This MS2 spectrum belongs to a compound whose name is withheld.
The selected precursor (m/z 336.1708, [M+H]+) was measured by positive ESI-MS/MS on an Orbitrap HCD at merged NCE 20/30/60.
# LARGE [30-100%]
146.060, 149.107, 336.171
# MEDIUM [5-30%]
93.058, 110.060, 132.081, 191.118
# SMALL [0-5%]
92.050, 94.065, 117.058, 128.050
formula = C20H21N3O2
smiles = c12ccccc1C(CC(=O)N(Cc1ccccn1)C1CC1)CC(=O)N2
